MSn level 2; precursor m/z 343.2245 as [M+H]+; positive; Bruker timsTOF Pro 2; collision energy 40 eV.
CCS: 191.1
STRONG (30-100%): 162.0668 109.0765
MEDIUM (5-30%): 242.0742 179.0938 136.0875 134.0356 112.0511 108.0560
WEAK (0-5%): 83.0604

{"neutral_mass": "342.2168", "formula": "C18H26N6O", "rdbe": "9", "groups": "urea; pyrazole; pyrimidine", "smiles": "Cc1nn(C(C)(C)C)cc1C(C)NC(=O)Nc1cnc(C2CC2)nc1"}
